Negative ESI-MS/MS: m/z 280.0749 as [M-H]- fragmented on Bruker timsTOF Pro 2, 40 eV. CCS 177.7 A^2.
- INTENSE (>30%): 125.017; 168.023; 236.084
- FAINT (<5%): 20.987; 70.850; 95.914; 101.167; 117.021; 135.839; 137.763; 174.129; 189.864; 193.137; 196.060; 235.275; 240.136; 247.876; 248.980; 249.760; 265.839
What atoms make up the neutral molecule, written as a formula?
C14H16ClNO3
Precursor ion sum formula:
C14H15ClNO3-
Write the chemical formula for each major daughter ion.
236.084 C13H15ClNO-, 168.023 C8H7ClNO-, 125.017 C7H6Cl-
Rings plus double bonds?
7
Top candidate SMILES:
Cc1ccc(C(=O)N2CCCC(C(=O)O)C2)cc1Cl
